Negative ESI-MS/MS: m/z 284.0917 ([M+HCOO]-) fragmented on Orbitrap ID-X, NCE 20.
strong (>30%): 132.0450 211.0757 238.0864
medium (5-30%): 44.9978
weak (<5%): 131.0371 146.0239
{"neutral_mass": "239.0946", "fragments": "238.0864 C15H12NO2-; 211.0757 C14H11O2-; 132.0450 C8H6NO-; 131.0371 C8H5NO-", "formula": "C15H13NO2", "rdbe": "10", "class": "Phenylpropanoids and polyketides / Stilbenes", "smiles": "N#CC(Cc1ccc(O)cc1)c1ccc(O)cc1"}
